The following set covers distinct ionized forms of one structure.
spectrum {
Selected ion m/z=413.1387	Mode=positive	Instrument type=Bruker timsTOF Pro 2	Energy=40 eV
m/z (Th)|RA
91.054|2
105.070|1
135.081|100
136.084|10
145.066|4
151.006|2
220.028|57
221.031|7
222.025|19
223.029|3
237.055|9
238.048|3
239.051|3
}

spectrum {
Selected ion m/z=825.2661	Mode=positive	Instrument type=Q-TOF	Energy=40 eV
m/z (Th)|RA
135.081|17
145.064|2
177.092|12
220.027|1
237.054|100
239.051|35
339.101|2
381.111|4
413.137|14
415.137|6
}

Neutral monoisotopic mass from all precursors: 412.1314 from 413.1387 as [M+H]+, 412.1294 from 825.2661 as [2M+H]+.
formula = C21H21ClN4O3
fragments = from the [M+H]+ precursor, 220.028 C10H7ClN3O+; 145.066 C10H9O+; 135.081 C9H11O+
smiles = COC(=O)CC(NC(=O)c1nc(C)n(-c2ccc(Cl)cc2)n1)c1ccc(C)cc1
